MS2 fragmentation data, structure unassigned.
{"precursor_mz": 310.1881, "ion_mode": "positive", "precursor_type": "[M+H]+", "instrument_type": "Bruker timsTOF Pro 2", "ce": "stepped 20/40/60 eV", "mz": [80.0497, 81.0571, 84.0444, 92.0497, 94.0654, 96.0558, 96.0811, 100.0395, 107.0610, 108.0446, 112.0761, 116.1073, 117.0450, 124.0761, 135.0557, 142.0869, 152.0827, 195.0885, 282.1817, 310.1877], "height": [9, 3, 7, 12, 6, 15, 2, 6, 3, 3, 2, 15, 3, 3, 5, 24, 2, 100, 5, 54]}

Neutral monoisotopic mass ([M+H]+): 310.1881 - 1.0073 = 309.1808 Da
Exam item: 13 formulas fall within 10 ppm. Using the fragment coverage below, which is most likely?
C14H23N5O3 +2.4 ppm, 100%
C12H28N3O4P -3.0 ppm, 73%
C12H25F2N5S +3.1 ppm, 75%
C9H24ClN9O +5.1 ppm, 73%
C14H23N5O3 explains m/z 142.0869 as C7H12NO2+, a fragment for which C12H25F2N5S has no subformula.
Most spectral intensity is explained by C14H23N5O3; it sits at +2.4 ppm with RDBE 6.
Sub-formulas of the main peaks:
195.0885 C8H11N4O2+, loss of C6H13NO
142.0869 C7H12NO2+, loss of C7H12N4O
116.1073 C6H14NO+, loss of C8H10N4O2
100.0395 C4H6NO2+, loss of C10H18N4O
96.0558 C4H6N3+, loss of C10H18N2O3
94.0654 C6H8N+, loss of C8H16N4O3
92.0497 C6H6N+, loss of C8H18N4O3
84.0444 C4H6NO+, loss of C10H18N4O2
80.0497 C5H6N+, loss of C9H18N4O3
Rough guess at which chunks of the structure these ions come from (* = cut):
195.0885 *C(=O)N1CC(OC)C(c2c[nH]nn2)C1
142.0869 *C(=O)N1CC(C)OC(C)C1
116.1073 *N1CC(C)OC(C)C1
96.0558 *CC(*)c1c[nH]nn1
Conclusion: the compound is COC1CN(C(=O)N2CC(C)OC(C)C2)CC1c1c[nH]nn1, formula C14H23N5O3.
